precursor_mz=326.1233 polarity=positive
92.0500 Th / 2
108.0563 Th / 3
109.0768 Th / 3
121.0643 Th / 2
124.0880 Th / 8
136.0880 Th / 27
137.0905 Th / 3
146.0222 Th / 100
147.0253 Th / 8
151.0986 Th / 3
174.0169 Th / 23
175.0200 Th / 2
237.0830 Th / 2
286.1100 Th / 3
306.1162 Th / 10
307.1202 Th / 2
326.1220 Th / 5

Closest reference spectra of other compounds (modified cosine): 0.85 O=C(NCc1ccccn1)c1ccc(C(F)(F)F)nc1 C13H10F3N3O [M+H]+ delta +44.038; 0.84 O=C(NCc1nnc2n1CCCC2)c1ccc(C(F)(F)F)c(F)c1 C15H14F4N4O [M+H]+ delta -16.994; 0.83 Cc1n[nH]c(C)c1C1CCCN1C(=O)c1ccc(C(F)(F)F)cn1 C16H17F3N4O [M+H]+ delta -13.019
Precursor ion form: [M+H]+
Calc. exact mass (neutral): 325.1150
Composition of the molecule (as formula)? C14H14F3N5O
Label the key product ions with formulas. 306.1162 C14H14F2N5O+; 174.0169 C7H3F3NO+; 146.0222 C6H3F3N+
Index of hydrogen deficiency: 9
Compound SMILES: O=C(c1ncccc1C(F)(F)F)N1CCCC(c2nnc[nH]2)C1
MS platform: Bruker timsTOF Pro 2
Which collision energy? 40 eV
Collision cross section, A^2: 163.7
